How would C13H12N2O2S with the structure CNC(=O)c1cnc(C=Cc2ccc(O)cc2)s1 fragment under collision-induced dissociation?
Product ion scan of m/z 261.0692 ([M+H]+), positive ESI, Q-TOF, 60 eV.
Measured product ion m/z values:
77.0388/20;
91.0548/100;
103.0553/20;
115.0551/31;
117.0581/33;
118.0658/24;
128.0504/27;
131.0506/22;
145.0528/20;
160.0218/29;
174.0380/23;
189.0256/24
CCS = 161.6
